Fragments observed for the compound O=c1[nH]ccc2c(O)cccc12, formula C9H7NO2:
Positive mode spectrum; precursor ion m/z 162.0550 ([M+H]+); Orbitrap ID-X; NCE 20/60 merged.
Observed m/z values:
**dominant (>30%)** 116.0494 / 162.0551
**intermediate (5-30%)** 89.0384 / 91.0541 / 134.0601
**minor (<5%)** 144.0445
